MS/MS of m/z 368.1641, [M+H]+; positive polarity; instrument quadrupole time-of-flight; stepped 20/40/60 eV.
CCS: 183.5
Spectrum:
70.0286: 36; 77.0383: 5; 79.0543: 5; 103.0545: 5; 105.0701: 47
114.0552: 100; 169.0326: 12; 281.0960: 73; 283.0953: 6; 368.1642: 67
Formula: C17H25N3O4S
Best-matching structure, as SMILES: Cc1ccc(S(=O)(=O)N2CCN(C(=O)N3CCOCC3)CC2)c(C)c1
